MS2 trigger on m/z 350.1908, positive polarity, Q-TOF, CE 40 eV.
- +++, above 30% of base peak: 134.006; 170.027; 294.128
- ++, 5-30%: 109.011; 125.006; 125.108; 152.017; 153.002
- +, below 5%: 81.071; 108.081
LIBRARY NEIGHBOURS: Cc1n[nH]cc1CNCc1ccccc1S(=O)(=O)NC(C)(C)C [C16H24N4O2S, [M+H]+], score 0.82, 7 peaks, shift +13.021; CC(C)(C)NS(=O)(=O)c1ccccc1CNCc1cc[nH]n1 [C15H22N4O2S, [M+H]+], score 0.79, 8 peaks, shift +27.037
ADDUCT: [M+H]+
NEUTRAL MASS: 349.1824
CANDIDATE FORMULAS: C18H27N3O2S (+3.2 ppm), C19H28NO3P (+8.1 ppm), C17H26F3NO3 (-8.5 ppm); 36 CHNOPSFCl formulas within 10 ppm
FORMULA: C18H27N3O2S
GROUPS: secondary amine; nitrile; sulfonamide; benzene ring
SMILES: CC(C)(C)NS(=O)(=O)c1ccccc1CNC1CCCC(C#N)C1
